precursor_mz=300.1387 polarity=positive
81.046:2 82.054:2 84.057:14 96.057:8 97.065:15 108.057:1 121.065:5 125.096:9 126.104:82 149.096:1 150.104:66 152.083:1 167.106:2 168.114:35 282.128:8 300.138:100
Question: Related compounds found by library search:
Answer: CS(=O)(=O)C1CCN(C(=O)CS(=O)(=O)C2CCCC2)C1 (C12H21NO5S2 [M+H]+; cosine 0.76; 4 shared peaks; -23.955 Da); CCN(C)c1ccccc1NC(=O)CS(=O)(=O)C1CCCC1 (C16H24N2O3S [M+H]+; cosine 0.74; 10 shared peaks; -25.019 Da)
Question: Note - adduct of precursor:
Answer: [M+H]+
Question: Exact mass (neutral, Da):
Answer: 299.1304
Question: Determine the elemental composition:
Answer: C13H21N3O3S
Question: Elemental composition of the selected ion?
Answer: C13H22N3O3S+
Question: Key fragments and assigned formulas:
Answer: 168.114 C8H14N3O+, 150.104 C8H12N3+, 126.104 C6H12N3+
Question: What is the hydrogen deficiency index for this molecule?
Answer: 5
Question: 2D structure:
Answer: c1c(NC(=O)CS(=O)(=O)C2CCCC2)n[nH]c1CCC
Question: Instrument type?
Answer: Bruker timsTOF Pro 2
Question: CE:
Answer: 20/40/60 eV combined
Question: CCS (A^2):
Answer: 175.6
